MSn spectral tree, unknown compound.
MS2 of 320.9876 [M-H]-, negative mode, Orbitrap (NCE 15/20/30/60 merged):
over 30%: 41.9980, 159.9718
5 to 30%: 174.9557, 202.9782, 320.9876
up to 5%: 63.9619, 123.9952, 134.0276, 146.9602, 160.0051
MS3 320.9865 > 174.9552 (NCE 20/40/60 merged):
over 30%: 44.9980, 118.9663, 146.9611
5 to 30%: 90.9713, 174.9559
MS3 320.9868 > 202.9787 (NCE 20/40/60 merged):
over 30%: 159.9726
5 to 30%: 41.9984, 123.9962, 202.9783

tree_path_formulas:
C11H11Cl2N2O3S- -(C4H6O2S)-> C7H5Cl2N2O-
- MolecularFormula: C11H12Cl2N2O3S
- Translate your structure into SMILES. O=C(Nc1ccc(Cl)c(Cl)c1)NC1CCS(=O)(=O)C1
